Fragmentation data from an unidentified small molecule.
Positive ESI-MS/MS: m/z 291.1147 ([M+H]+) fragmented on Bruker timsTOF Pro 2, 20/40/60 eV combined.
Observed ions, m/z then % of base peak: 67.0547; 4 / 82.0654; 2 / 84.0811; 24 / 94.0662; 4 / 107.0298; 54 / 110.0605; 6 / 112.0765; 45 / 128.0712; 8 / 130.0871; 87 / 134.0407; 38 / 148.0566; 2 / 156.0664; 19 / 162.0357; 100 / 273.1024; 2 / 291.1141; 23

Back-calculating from [M+H]+, 291.1147 - 1.0073 yields a neutral mass of 290.1074 Da.
10 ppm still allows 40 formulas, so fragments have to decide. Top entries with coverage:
C12H16F2N2O4 -1.3 ppm, 64%
C15H15FN2O3 +2.6 ppm, 99%
C9H16FN6O2P +6.2 ppm, 70%
C8H12F2N8O2 +7.9 ppm, 95%
C10H18N4O4S +8.8 ppm, 86%
Final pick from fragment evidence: C15H15FN2O3, at +2.6 ppm, RDBE 9.
Main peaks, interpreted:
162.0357 C9H5FNO+, loss of C6H11NO2
156.0664 C7H10NO3+, loss of C8H6FN
134.0407 C8H5FN+, loss of C7H11NO3
130.0871 C6H12NO2+, loss of C9H4FNO
128.0712 C6H10NO2+, loss of C9H6FNO
112.0765 C6H10NO+, loss of C9H6FNO2
110.0605 C6H8NO+, loss of C9H8FNO2
84.0811 C5H10N+, loss of C10H6FNO3; tetrahydropyridinium (piperidine type)
67.0547 C5H7+, loss of C10H9FN2O3
Here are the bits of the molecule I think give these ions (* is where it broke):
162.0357 *C(=O)c1cc2c(F)cccc2[nH]1
156.0664 *C(=O)N1CCC(C(=O)O)CC1
134.0407 *c1cc2c(F)cccc2[nH]1
130.0871 *N1CCC(C(=O)O)CC1
The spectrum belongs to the C15H15FN2O3 compound c1cc(F)c2cc(C(=O)N3CCC(C(=O)O)CC3)[nH]c2c1.
